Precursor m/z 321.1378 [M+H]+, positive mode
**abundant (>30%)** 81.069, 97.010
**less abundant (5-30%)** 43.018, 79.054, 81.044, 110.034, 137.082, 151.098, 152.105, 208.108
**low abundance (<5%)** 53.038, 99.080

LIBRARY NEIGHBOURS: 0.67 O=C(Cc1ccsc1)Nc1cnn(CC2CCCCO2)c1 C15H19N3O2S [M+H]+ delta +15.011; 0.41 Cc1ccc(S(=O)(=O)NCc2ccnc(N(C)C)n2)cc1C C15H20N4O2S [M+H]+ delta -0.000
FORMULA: C15H20N4O2S
PRECURSOR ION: C15H21N4O2S+
FRAGMENTS: 152.105 C7H12N4+; 97.010 C5H5S+; 81.069 C6H9+
GROUPS: urea, thiophene, pyrazole
SMILES: O=C(NCc1cccs1)Nc1cnn(CC2CCCCO2)c1
INSTRUMENT: Orbitrap ID-X
COLLISION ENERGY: 60% (normalized)
